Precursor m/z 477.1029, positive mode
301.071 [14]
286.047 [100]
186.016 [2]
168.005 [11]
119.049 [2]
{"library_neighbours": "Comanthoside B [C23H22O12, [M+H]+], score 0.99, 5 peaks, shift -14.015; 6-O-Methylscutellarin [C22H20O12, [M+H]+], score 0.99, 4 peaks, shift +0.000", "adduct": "[M+H]+", "candidate_formulas": "C22H20O12 (+0.3 ppm), C30H12F4N2 (+4.1 ppm), C17H19F6N2O5P (+4.3 ppm), C17H28ClF2N2O3PS2 (+4.3 ppm), C12H27ClF2N4O7S2 (-4.5 ppm); 238 CHNOPSFCl formulas within 5 ppm", "formula": "C22H20O12", "precursor_ion": "C22H21O12+", "fragments": "301.071 C16H13O6+; 286.047 C15H10O6+", "rdbe": "13", "class": "Phenylpropanoids and polyketides > Flavonoids > Flavonoid glycosides", "smiles": "COc1c(OC2OC(C(=O)O)C(O)C(O)C2O)cc2oc(-c3ccccc3O)cc(=O)c2c1O", "instrument": "Orbitrap ID-X", "collision_energy": "60% (normalized)"}
